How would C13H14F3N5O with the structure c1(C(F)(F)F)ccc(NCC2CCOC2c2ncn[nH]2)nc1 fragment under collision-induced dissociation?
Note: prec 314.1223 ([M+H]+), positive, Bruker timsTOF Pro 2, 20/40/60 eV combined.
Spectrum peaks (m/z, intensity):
Intense: 122.072 [C6H8N3+]; 146.022 [C6H3F3N+]; 175.048 [C7H6F3N2+]; 314.123 [C13H15F3N5O+]
Moderate: 78.035; 95.061; 126.015 [C6H2F2N+]; 140.082 [C6H10N3O+]; 148.037 [C6H5F3N+]; 152.082 [C7H10N3O+]; 294.117 [C13H14F2N5O+]
Faint: 124.087 [C6H10N3+]
Collision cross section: 166.1
